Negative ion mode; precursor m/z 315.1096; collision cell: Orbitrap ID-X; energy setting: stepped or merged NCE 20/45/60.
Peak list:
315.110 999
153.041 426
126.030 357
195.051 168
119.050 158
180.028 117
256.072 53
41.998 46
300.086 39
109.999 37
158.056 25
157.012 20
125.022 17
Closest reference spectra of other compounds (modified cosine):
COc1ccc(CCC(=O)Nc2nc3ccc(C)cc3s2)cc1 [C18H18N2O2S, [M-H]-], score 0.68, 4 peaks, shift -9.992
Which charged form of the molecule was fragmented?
[M-H]-
Give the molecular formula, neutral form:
C15H16N4O4
Notable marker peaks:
41.998 = cyanate
Any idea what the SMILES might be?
COc1nc(CNC(=O)c2ccc(C(C)=O)cc2)nc(OC)n1
